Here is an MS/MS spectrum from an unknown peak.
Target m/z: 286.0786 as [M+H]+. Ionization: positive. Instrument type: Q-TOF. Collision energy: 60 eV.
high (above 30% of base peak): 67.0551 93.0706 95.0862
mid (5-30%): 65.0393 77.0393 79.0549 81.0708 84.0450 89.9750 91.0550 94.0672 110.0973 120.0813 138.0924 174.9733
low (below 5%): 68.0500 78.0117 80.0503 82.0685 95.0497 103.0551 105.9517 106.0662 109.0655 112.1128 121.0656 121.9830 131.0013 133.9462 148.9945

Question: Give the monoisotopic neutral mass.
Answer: 285.0703
Question: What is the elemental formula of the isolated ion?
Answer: C12H17ClN3OS+
Question: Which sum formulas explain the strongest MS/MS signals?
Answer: 95.0862 C7H11+, 93.0706 C7H9+, 67.0551 C5H7+
Question: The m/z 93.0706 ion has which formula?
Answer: C7H9+
Question: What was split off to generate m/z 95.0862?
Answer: C5H6ClN3OS
Question: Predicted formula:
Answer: C12H16ClN3OS
Question: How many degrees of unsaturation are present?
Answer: 6
Question: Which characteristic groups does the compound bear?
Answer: urea; pyrrolidine; aryl chloride
Question: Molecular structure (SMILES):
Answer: N(C(=O)N1CC2CCCC1C2)c1snc(C)c1Cl
